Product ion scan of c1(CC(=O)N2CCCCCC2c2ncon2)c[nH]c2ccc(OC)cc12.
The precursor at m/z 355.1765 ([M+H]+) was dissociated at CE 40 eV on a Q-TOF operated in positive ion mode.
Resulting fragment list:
98.097 (I=40) "C6H12N+"
117.058 (I=3) "C8H7N+"
145.053 (I=9)
160.076 (I=100) "C10H10NO+"
168.114 (I=6) "C8H14N3O+"
CCS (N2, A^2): 183.8
